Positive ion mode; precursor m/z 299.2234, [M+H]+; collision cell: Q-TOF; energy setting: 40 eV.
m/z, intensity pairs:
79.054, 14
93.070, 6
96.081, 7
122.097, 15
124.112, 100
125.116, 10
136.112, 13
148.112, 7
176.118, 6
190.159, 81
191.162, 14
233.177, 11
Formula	C18H26N4
Smiles	CN(c1cccnn1)C1CCN(CC2CC3C=CC2C3)CC1
